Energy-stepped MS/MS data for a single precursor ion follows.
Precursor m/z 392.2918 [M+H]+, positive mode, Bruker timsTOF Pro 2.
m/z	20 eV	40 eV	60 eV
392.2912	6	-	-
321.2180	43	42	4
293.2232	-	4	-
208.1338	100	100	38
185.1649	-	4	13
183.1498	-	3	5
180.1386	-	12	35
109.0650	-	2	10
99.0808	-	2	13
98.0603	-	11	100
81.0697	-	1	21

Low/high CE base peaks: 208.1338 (C12H18NO2+) / 98.0603 (C5H8NO+).
fragments	321.2180 C18H29N2O3+; 208.1338 C12H18NO2+; 185.1649 C10H21N2O+; 180.1386 C11H18NO+; 109.0650 C7H9O+; 99.0808 C6H11O+; 98.0603 C5H8NO+; 81.0697 C6H9+
formula	C22H37N3O3
smiles	C1CCCN1C(=O)C1CCCCC1C(=O)N1CCN(CC2CCOCC2)CC1
name	1-[(oxan-4-yl)methyl]-4-[2-(pyrrolidine-1-carbonyl)cyclohexanecarbonyl]piperazine
